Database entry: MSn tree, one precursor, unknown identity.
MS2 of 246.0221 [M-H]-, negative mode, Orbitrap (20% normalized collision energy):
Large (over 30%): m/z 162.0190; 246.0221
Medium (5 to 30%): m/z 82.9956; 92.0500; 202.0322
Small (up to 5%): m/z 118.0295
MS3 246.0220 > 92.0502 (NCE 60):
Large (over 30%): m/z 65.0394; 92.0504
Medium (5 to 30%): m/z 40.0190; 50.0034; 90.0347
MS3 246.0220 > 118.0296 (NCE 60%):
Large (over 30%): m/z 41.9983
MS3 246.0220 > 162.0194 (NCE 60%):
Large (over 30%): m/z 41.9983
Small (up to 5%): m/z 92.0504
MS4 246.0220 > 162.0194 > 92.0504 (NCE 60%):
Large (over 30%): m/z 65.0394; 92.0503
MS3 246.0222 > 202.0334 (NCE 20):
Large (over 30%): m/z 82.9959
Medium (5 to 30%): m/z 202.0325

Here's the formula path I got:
C12H8NO3S- -(C6H2O3S)-> C6H6N-
C12H8NO3S- -(C5H4O2S)-> C7H4NO-
C12H8NO3S- -(C4H4S)-> C8H4NO3-
C12H8NO3S- -(CO2)-> C11H8NOS-
Question: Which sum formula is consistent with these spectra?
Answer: C12H9NO3S
Question: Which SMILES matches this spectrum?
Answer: O=C(O)c1ccc(NC(=O)c2cccs2)cc1
